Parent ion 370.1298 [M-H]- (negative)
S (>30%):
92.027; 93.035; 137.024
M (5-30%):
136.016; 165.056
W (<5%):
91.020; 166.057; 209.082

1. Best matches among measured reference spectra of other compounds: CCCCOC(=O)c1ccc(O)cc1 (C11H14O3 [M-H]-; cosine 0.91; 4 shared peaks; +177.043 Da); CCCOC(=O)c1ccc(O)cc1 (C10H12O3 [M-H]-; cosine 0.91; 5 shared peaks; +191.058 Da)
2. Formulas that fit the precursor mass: C20H21NO6 (+0.5 ppm), C18H26FNO2S2 (-4.9 ppm), C15H19F2N5O4 (-9.3 ppm), C13H22ClN9S (-9.9 ppm); 81 CHNOPSFCl formulas within 10 ppm
3. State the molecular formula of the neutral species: C20H21NO6
4. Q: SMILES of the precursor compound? C(=O)(OCC)c1ccc(OCC(=O)Nc2ccc3c(c2)OCCCO3)cc1
5. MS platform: Bruker timsTOF Pro 2
6. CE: 60 eV
7. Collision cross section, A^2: 201.1
